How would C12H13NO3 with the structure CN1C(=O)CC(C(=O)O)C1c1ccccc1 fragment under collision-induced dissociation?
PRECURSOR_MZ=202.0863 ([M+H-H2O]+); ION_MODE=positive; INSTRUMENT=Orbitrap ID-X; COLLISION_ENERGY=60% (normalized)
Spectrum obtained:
58.0284|86(C2H4NO+) 91.0538|19(C7H7+) 115.0538|100(C9H7+) 117.0693|15(C9H9+)
